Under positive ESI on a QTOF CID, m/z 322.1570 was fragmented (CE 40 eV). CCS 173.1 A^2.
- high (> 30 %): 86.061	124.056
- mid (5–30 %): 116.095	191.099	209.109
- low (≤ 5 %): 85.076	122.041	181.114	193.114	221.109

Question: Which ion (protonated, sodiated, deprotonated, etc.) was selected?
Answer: [M+H]+
Question: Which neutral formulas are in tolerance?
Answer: C16H20FN3O3 (+2.7 ppm), C14H22F3N3S (+3.3 ppm), C16H20F5N (-5.8 ppm), C9H23N9S2 (-6.4 ppm), C16H23ClF3N (+8.1 ppm); 35 CHNOPSFCl formulas within 10 ppm
Question: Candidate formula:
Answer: C16H20FN3O3
Question: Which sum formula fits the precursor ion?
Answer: C16H21FN3O3+
Question: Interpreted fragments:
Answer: 209.109 C11H14FN2O+; 191.099 C11H12FN2+; 124.056 C7H7FN+; 116.095 C5H12N2O+; 86.061 C4H8NO+
Question: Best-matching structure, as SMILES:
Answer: CN(C(=O)C1CNCCO1)C1CCN(c2ccccc2F)C1=O
